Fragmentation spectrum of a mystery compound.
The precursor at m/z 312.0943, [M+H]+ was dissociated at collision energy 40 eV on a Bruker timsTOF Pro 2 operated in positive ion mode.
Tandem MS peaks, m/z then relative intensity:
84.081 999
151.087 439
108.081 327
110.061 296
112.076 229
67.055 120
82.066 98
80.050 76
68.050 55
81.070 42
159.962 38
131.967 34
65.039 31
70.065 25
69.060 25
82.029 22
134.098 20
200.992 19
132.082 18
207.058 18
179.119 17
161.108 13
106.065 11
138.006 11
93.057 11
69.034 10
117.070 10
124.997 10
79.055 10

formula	C14H18ClN3OS
smiles	O=C(Nc1ccsc1Cl)N1CCC(N2CC=CC2)CC1
